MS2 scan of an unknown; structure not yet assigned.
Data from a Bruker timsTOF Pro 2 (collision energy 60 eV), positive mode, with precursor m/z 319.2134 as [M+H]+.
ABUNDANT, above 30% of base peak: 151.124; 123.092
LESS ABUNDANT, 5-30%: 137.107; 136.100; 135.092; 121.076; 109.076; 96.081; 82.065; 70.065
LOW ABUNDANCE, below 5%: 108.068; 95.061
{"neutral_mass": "318.2056", "precursor_ion": "C17H27N4O2+", "diagnostic_ions": "70.065 = pyrrolinium (proline/pyrrolidine immonium)", "formula": "C17H26N4O2", "rdbe": "7", "smiles": "CCc1nn(C)c(CC)c1CC(=O)N1CCCC2C(=O)NCC21"}
